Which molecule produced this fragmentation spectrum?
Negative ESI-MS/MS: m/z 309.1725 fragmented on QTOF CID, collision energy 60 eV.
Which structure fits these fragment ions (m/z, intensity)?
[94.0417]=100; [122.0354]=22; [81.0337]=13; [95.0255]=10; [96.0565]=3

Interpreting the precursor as [M-H]- gives M = 309.1725 + 1.0073, i.e. 310.1798 Da.
Accurate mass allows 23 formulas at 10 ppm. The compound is C18H22N4O (+1.3 ppm, 10 rings plus double bonds).
My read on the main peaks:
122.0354 C5H4N3O-, loss of C13H17N
96.0565 C4H6N3-, loss of C14H15NO
94.0417 C4H4N3-, loss of C14H17NO
81.0337 C5H5O-, loss of C13H16N4
Substructures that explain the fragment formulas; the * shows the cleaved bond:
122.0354 *C(=O)CCc1nnc[nH]1
96.0565 *CCc1nnc[nH]1
94.0417 *CCc1nnc[nH]1
Answer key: N-cyclopropyl-N-(1,2,3,4-tetrahydronaphthalen-1-yl)-3-(4H-1,2,4-triazol-3-yl)propanamide (C18H22N4O); SMILES O=C(CCc1nnc[nH]1)N(C1CC1)C1CCCc2ccccc21
